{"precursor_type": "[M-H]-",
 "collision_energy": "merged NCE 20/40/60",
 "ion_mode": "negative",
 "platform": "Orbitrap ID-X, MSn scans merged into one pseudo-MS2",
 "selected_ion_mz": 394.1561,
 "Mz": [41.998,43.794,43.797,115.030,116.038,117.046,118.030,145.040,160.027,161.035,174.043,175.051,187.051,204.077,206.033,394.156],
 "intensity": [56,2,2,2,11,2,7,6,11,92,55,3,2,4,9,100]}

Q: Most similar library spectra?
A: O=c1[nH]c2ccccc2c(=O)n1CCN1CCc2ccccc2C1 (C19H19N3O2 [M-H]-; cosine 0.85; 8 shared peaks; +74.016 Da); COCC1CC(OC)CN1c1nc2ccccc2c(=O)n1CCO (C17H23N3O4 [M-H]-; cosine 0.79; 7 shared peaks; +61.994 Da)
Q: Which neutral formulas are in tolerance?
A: C20H22ClN7 (+2.2 ppm), C12H23ClF5N7 (+2.6 ppm), C22H22FN3O3 (-2.9 ppm), C13H25N5O9 (-4.7 ppm); 52 CHNOPSFCl formulas within 5 ppm
Q: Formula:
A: C22H22FN3O3
Q: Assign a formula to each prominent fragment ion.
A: 174.043 C9H6N2O2-, 161.035 C8H5N2O2-, 160.027 C8H4N2O2-, 116.038 C7H4N2-, 41.998 CNO-
Q: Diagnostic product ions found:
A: 41.998 = cyanate
Q: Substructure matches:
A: ketone; tertiary amine; benzene ring; piperidine; pyrimidine; aryl fluoride
Q: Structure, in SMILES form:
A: O=C(c1ccc(F)cc1)C1CCN(CCn2c(=O)[nH]c3ccccc3c2=O)CC1
Q: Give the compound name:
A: Ketanserin
